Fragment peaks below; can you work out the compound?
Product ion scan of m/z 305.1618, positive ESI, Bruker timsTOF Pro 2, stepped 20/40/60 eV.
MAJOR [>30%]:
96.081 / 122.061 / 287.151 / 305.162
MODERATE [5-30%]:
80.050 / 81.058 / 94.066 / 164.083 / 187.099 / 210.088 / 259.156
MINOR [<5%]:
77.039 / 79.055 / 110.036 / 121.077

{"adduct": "[M+H]+", "neutral_mass": "304.1535", "formula": "C15H20N4O3", "rdbe": "8", "groups": "carboxylic acid, amide, pyrazole", "smiles": "CCCC(C(=O)O)n1ccc(NC(=O)c2ccc(C)n2C)n1"}
